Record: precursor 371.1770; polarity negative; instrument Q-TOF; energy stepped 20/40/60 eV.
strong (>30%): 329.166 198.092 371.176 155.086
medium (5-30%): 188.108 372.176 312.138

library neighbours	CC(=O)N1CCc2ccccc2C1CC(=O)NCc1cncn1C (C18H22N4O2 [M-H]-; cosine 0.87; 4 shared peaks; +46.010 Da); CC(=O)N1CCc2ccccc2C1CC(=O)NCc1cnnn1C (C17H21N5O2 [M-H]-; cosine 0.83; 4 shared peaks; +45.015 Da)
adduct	[M-H]-
candidate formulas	C24H24N2O2 (+1.3 ppm), C15H33ClN2O4S (-1.8 ppm), C19H24F4N2O (+4.8 ppm), C11H29ClN8O2S (+5.4 ppm), C12H21F5N8 (+9.0 ppm); 70 CHNOPSFCl formulas within 10 ppm
formula	C24H24N2O2
neutral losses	C2H2O (ketene) to 329.166
smiles	CC(=O)N1CCc2ccccc2C1CC(=O)NCc1ccc2ccccc2c1
